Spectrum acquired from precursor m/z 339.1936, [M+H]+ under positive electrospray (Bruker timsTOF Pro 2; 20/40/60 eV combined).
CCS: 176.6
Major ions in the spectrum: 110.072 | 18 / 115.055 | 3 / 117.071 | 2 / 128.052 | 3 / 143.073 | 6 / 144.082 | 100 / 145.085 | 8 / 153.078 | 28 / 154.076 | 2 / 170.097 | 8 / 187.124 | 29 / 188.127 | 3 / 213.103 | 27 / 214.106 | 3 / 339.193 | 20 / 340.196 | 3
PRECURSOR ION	C18H23N6O+
FORMULA	C18H22N6O
RDBE	11
GROUPS	urea; benzene ring; indole
SMILES	C1CCN(C(=O)NCc2n[nH]c(CC)n2)Cc2cc3ccccc3n21
